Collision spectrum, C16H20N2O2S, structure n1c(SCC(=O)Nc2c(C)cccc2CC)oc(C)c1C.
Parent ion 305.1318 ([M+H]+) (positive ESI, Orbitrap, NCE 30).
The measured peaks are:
-----
(170.0272, 1.000)
(142.0321, 0.752)
(82.0650, 0.145)
(305.1303, 0.065)
(128.0164, 0.054)
(287.1220, 0.048)
(160.0427, 0.047)
(158.0964, 0.042)
(110.0599, 0.026)
(98.0599, 0.022)
-----
